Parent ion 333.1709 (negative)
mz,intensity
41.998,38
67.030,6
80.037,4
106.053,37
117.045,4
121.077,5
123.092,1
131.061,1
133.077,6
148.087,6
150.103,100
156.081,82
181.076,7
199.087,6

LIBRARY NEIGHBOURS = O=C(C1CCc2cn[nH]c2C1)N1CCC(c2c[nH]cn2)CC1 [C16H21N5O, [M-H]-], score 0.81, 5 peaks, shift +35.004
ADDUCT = [M-H]-
CANDIDATE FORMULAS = C17H28F2O2S (+1.1 ppm), C10H20F2N10O (-2.3 ppm), C14H27ClN4O3 (+3.0 ppm), C20H22N4O (-3.5 ppm), C12H24ClFN8 (-4.4 ppm); 16 CHNOPSFCl formulas within 5 ppm
FORMULA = C20H22N4O
FRAGMENTS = 156.081 C11H10N-; 150.103 C8H12N3-; 41.998 CNO-
DIAGNOSTIC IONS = 41.998 = cyanate
SMILES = c1cccc(Cc2ccc(C(=O)N3CCCCC3c3ncc[nH]3)[nH]2)c1
INSTRUMENT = Orbitrap ID-X
COLLISION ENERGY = NCE 60
